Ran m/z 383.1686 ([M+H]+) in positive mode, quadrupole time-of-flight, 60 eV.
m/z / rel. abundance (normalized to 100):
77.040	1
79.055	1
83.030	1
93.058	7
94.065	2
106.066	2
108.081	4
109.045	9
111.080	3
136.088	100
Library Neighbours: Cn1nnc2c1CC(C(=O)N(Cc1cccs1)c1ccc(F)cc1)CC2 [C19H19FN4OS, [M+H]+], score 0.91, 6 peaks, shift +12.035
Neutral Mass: 382.1605
Candidate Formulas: C21H20F2N4O (+2.1 ppm), C20H25ClF2N2O (-2.7 ppm), C15H22F4N4O3 (-3.9 ppm), C14H26N2O10 (+6.7 ppm), C14H27ClF4N2O3 (-8.7 ppm); 96 CHNOPSFCl formulas within 10 ppm
Formula: C21H20F2N4O
Groups: amide, benzene ring, aryl fluoride
Smiles: Cn1nnc2c1CC(C(=O)N(Cc1ccccc1F)c1ccc(F)cc1)CC2
Name: N-(4-fluorophenyl)-N-[(2-fluorophenyl)methyl]-1-methyl-4,5,6,7-tetrahydro-1H-1,2,3-benzotriazole-6-carboxamide
